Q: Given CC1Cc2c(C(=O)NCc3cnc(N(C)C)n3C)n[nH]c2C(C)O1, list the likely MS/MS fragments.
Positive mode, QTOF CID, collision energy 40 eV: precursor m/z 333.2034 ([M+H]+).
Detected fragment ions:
95.0607; 0.04 [C5H7N2+] | 126.1032; 0.14 [C6H12N3+] | 135.0560; 0.03 [C7H7N2O+] | 138.1032; 1.00 [C7H12N3+] | 155.1298; 0.15 [C7H15N4+] | 179.0823; 0.08 [C9H11N2O2+] | 181.1088; 0.06 [C8H13N4O+]
CCS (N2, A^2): 188.3
